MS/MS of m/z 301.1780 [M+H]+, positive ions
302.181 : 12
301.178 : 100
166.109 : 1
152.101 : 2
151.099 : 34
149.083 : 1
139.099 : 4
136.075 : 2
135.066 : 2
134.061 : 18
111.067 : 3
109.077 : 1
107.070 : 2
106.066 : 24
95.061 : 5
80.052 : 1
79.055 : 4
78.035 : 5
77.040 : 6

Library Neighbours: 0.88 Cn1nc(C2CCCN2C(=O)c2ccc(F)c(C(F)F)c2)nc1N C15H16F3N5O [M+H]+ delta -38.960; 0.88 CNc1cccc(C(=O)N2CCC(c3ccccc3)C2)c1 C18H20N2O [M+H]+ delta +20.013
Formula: C15H20N6O
Precursor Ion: C15H21N6O+
Groups: amide, pyridine, pyrrolidine
Smiles: CCc1cncc(C(=O)N2CCCC2c2nc(N)n(C)n2)c1
Instrument: Bruker timsTOF Pro 2
Collision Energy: stepped 20/40/60 eV
Ccs: 178.7
